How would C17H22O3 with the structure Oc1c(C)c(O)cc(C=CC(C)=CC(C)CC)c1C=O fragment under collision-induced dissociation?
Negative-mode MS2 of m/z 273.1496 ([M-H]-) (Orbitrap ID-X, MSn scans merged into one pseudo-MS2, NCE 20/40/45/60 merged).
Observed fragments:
mz, RA (%), Ion
155.0503, 16, C11H7O-
169.0659, 4, C12H9O-
171.0815, 4, C12H11O-
173.0607, 13, C11H9O2-
175.0399, 5, C10H7O3-
185.0606, 4, C12H9O2-
185.0969, 10, C13H13O-
187.0762, 5, C12H11O2-
199.0397, 9, 
201.0553, 45, C12H9O3-
201.0916, 6, C13H13O2-
213.0552, 12, 
214.0630, 20, 
215.0707, 33, C13H11O3-
227.0707, 5, 
228.0786, 4, C14H12O3-
229.0863, 100, C14H13O3-
243.1017, 38, C15H15O3-
245.1536, 26, C16H21O2-
273.1483, 95, C17H21O3-
